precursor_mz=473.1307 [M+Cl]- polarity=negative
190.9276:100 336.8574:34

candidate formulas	C24H26N2O4S (-0.1 ppm), C15H28FN6O4PS (-0.3 ppm), C16H30N4O6S2 (+1.4 ppm); 115 CHNOPSFCl formulas within 5 ppm
formula	C24H26N2O4S
precursor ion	C24H26ClN2O4S-
rdbe	13
instrument	Orbitrap ID-X
collision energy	15% (normalized)
